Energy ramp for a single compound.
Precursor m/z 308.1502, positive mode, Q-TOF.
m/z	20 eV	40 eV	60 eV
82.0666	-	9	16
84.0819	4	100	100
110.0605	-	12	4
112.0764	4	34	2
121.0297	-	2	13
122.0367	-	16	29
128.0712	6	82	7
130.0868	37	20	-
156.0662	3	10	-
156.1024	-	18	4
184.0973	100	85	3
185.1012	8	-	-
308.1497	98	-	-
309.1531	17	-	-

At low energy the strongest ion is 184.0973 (C9H14NO3+), but at high energy 84.0819 (C5H10N+) outgrows it.
1. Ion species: [M+H]+
2. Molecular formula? C16H21NO5
3. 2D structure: COc1ccccc1OCCC(=O)N1CCC(C)(C(=O)O)C1
